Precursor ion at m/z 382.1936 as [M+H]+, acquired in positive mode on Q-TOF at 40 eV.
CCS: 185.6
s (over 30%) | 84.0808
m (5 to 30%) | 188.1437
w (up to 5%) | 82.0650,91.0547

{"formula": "C22H24FN3O2", "rdbe": "12", "smiles": "c1(COc2ccc(F)cc2)noc(CN2CCCC2CCc2ccccc2)n1"}
